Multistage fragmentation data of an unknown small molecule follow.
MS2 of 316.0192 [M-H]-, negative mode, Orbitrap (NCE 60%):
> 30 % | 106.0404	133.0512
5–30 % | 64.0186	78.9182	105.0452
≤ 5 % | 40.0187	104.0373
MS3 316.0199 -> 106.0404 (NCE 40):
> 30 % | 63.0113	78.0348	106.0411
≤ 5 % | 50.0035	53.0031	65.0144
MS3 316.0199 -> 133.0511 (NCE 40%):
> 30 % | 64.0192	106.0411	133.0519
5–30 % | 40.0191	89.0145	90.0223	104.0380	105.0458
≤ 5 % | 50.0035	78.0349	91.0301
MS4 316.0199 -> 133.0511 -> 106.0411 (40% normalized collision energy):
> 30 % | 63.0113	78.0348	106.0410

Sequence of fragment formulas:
C13H11BrN5- -(C7H6BrN)-> C6H5N4- -(CHN)-> C5H4N3-
- What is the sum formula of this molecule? C13H12BrN5
- Structure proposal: Cc1nnc2ccc(NCc3ccc(Br)cc3)nn12
